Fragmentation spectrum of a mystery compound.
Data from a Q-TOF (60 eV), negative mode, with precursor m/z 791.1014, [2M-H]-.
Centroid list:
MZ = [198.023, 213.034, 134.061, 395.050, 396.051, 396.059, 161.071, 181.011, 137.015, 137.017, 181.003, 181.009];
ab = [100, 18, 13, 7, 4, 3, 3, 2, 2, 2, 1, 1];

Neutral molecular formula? C17H17ClN2O5S
Molecular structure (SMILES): CC(=O)Nc1ccc(S(=O)(=O)NC(Cc2ccc(Cl)cc2)C(=O)O)cc1
Give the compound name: 3-(4-chlorophenyl)-2-(4-acetamidobenzenesulfonamido)propanoic acid
